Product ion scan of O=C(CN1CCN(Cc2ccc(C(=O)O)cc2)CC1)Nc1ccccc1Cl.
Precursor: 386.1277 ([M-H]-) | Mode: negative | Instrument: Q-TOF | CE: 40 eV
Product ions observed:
**>30%** 126.011 [C6H5ClN-] 166.006 [C8H5ClNO-]
**5-30%** 90.035 [C6H4N-] 159.091 [C10H11N2-] 203.082 [C11H11N2O2-] 252.089 [C12H15ClN3O-] 342.139 [C19H21ClN3O-] 386.128 [C20H21ClN3O3-]
**<5%** 118.030 [C7H4NO-] 134.034 159.057 [C9H7N2O-] 167.034 217.093
Collision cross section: 210.9
